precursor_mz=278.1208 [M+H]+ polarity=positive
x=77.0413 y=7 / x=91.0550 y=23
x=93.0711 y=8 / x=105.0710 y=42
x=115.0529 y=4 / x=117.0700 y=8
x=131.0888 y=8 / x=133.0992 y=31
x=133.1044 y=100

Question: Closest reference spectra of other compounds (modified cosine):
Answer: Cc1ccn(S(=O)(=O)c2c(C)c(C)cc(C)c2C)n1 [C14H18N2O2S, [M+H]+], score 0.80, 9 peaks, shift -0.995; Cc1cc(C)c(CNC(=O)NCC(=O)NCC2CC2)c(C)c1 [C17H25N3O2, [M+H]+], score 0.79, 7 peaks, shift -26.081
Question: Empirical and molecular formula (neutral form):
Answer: C15H19NO2S
Question: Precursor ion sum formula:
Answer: C15H20NO2S+
Question: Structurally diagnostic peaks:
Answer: 91.0550 = benzyl/tropylium
Question: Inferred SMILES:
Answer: Cc1cc(CS(=O)Cc2ccc(C(C)C)cc2)no1
Question: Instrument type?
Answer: Bruker timsTOF Pro 2
Question: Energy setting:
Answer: stepped 20/40/60 eV
Question: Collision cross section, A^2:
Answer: 165.8
